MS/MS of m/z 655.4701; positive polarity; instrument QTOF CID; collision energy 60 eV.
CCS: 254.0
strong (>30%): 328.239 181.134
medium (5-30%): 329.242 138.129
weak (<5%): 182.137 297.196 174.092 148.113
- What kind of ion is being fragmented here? [2M+H]+
- Assigned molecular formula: C20H29N3O
- Formula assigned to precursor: C40H59N6O2+
- What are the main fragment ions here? 328.239 C20H30N3O+, 181.134 C10H17N2O+, 138.129 C9H16N+
- Known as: N-{9-methyl-9-azabicyclo[3.3.1]nonan-3-yl}-2,3,4,5-tetrahydro-1H-3-benzazepine-3-carboxamide
- Putative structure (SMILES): C12CCCC(CC(NC(=O)N3CCc4ccccc4CC3)C1)N2C
